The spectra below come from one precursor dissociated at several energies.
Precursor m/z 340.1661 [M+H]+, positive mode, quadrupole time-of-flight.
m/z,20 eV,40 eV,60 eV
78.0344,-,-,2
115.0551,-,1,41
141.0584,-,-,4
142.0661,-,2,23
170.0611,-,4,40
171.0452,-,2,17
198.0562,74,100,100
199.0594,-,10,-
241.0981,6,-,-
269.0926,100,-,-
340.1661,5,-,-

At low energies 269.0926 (C15H13N2O3+) dominates the spectrum; 198.0562 (C12H8NO2+) does so at high energies.
1. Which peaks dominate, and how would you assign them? 269.0926 C15H13N2O3+; 198.0562 C12H8NO2+; 170.0611 C11H8NO+; 142.0661 C10H8N+
2. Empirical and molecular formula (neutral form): C19H21N3O3
3. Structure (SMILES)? C1CCCN1C(=O)CN(C)C(=O)c1ccccc1Oc1cccnc1
